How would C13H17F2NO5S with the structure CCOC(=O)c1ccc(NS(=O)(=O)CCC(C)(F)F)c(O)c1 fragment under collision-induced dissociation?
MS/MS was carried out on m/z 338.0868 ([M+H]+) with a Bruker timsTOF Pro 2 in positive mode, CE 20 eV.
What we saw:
109.0526 15 C6H7NO+
122.0606 9 C7H8NO+
137.0838 8 C8H11NO+
152.0348 33
153.0421 100 C7H7NO3+
166.0503 22 C8H8NO3+
178.0499 6 C9H8NO3+
180.0659 10 C9H10NO3+
181.0733 45 C9H11NO3+
200.0012 12 C7H6NO4S+
206.0802 8 C9H14F2NS+
246.0947 6
270.0437 29 C11H12NO5S+
290.0478 6 C11H13FNO5S+
292.0461 12 C11H12F2NO4S+
310.0560 73 C11H14F2NO5S+
338.0867 24 C13H18F2NO5S+
